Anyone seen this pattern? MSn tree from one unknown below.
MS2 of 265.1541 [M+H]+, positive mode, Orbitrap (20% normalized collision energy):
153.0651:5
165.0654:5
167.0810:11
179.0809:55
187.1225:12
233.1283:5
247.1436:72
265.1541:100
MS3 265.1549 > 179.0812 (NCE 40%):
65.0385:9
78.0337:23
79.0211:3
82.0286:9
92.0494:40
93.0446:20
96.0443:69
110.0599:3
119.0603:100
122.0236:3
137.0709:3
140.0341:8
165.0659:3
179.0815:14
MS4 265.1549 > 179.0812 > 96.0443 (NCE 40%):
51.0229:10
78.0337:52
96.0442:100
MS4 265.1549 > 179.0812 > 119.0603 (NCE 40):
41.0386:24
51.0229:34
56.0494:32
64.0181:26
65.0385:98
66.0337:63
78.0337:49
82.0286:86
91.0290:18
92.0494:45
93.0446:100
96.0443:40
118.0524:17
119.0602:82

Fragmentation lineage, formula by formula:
C14H21N2O3+ -(C5H10O)-> C9H11N2O2+ -(C4H5NO)-> C5H6NO+
C14H21N2O3+ -(C5H10O)-> C9H11N2O2+ -(C2H4O2)-> C7H7N2+
State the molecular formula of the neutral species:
C14H20N2O3
Identify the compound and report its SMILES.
COC(=O)c1cccc(N(C)CC2CCCC2O)n1
